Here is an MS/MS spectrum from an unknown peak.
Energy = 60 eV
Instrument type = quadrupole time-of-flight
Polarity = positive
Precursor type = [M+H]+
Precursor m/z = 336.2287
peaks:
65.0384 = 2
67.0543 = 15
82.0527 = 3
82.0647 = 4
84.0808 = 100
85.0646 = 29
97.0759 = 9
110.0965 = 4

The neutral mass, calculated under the [M+H]+ assumption, is 336.2287 - 1.0073 = 335.2214 Da.
16 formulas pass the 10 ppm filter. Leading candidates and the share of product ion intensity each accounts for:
C18H29N3O3 +1.6 ppm, 100%
C16H26FN7 -5.8 ppm, 100%
C14H25N9O +9.6 ppm, 100%
Explained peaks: C18H29N3O3 ties C16H26FN7. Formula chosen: C18H29N3O3 (+1.6 ppm, RDBE 6).
How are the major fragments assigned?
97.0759 C5H9N2+, loss of C13H21NO3
85.0646 C5H9O+, loss of C13H21N3O2
84.0808 C5H10N+, loss of C13H20N2O3; tetrahydropyridinium (piperidine type)
82.0647 C5H8N+, loss of C13H22N2O3
67.0543 C5H7+, loss of C13H23N3O3
The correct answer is 1-[3-(2-ethyl-1H-imidazol-1-yl)piperidin-1-yl]-2-[(oxolan-2-yl)methoxy]propan-1-one, C18H29N3O3, SMILES CCc1nccn1C1CCCN(C(=O)C(C)OCC2CCCO2)C1.
Isomers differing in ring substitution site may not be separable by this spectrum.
